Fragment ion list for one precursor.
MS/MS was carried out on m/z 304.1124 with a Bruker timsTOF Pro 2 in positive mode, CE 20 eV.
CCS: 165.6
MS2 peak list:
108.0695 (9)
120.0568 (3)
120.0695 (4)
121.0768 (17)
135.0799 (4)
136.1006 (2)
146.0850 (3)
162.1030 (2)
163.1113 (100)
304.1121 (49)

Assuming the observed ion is [M+H]+, M is 304.1124 - 1.0073 = 303.1051 Da.
formula_candidates=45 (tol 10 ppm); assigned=C15H17N3O2S; error=+3.2 ppm; rdbe=9
Top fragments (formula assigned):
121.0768 C7H9N2+, loss of C8H9NO2S
120.0695 C7H8N2+, loss of C8H10NO2S
120.0568 C6H6N3+, loss of C9H12O2S
108.0695 C6H8N2+, loss of C9H10NO2S
Answer: C15H17N3O2S, N(c1cccnc1N1CCCC1)S(=O)(=O)c1ccccc1
